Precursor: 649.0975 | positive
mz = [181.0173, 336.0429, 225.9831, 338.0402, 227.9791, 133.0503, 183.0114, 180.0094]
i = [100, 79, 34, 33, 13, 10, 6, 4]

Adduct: [2M+Na]+
Formula: C14H16ClNO3S
Precursor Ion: C28H32Cl2N2NaO6S2+
Fragments: 336.0429 C14H16ClNNaO3S+; 180.0094 C6H7NNaO2S+
Smiles: COc1ccc(CS(=O)Cc2nc(C)c(C)o2)c(Cl)c1
Instrument: Bruker timsTOF Pro 2
Collision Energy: 40 eV
Ccs: 243.5
